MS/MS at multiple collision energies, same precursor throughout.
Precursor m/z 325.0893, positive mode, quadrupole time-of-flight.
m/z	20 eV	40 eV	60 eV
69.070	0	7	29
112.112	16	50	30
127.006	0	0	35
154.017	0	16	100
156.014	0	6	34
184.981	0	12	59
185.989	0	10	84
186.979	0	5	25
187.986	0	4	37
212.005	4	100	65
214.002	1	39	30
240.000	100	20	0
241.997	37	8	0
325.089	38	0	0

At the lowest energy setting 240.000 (C9H7ClN3OS+) is the base peak; at the highest, 154.017 (C6H5ClN3+) is.
ADDUCT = [M+H]+
FRAGMENTS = 240.000 C9H7ClN3OS+; 212.005 C8H7ClN3S+; 185.989 C6H5ClN3S+; 154.017 C6H5ClN3+; 112.112 C7H14N+; 69.070 C5H9+
FORMULA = C14H17ClN4OS
SMILES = CC(Sc1nc2ncc(Cl)cc2[nH]1)C(=O)NC1CCCC1
